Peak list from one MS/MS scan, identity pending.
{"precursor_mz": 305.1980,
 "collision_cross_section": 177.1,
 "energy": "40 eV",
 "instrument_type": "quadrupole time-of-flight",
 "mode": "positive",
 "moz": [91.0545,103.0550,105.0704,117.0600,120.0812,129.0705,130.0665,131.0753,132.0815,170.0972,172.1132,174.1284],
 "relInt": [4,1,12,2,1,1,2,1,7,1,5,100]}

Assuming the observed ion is [M+H]+, M is 305.1980 - 1.0073 = 304.1907 Da.
Even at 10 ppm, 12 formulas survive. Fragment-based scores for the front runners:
C9H24N10S +0.4 ppm, 13%
C16H24N4O2 +2.6 ppm, 96%
C9H21FN10O +7.7 ppm, 93%
C11H22F2N8 -9.3 ppm, 89%
The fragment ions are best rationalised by C16H24N4O2 (delta +2.6 ppm, RDBE 7).
My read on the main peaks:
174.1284 C12H16N+, loss of C4H9N3O2
172.1132 C12H14N+, loss of C4H11N3O2
132.0815 C9H10N+, loss of C7H15N3O2
105.0704 C8H9+, loss of C8H16N4O2
91.0545 C7H7+, loss of C9H18N4O2; benzyl/tropylium
Structure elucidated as CNC(=O)NC(=O)CNC(CN1CCCC1)c1ccccc1; its formula is C16H24N4O2.
This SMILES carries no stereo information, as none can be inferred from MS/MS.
